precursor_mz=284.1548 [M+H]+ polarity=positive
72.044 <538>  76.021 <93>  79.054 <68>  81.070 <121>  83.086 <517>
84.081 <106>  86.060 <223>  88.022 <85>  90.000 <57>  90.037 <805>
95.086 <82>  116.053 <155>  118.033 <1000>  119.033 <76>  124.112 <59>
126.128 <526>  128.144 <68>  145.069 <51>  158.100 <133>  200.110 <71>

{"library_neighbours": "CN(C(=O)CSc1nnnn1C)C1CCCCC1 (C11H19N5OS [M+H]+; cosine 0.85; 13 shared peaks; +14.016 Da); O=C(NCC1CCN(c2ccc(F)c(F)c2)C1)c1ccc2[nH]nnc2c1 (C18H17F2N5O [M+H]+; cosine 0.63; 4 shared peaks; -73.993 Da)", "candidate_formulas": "C10H26N3O2PS (-2.9 ppm), C12H21N5OS (+3.0 ppm), C11H23ClFN3O2 (+4.4 ppm), C8H21N5O6 (-5.9 ppm), C16H23ClFN (-9.8 ppm); 18 CHNOPSFCl formulas within 10 ppm", "formula": "C12H21N5OS", "precursor_ion": "C12H22N5OS+", "fragments": "118.033 C4H8NOS+, 90.037 C3H8NS+, 72.044 C3H6NO+", "smiles": "CCN(C(=O)CSc1nnnn1C)C1CCCCC1", "instrument": "Bruker timsTOF Pro 2", "collision_energy": "40 eV", "ccs": "166.1"}
